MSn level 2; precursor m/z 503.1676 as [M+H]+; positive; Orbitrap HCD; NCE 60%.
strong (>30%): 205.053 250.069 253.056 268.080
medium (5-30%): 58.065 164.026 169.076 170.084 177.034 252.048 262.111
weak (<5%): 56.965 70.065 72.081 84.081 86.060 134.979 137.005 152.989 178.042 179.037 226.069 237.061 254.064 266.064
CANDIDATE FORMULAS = C21H33ClF2O7S (-0.1 ppm), C13H33F2N6O6PS2 (-1.1 ppm), C28H27ClN4OS (+1.8 ppm), C19H23F4N8O2P (-2.9 ppm); 221 CHNOPSFCl formulas within 5 ppm
FORMULA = C28H27ClN4OS
FRAGMENTS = 268.080 C16H14NOS+; 252.048 C15H10NOS+; 250.069 C16H12NS+; 205.053 C11H10ClN2+; 170.084 C11H10N2+; 169.076 C11H9N2+; 164.026 C9H7ClN+; 58.065 C3H8N+
RDBE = 17
SMILES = Cc1ccc(NCCN(C)CCNc2ccnc3cc(Cl)ccc23)c2c(=O)c3ccccc3sc12
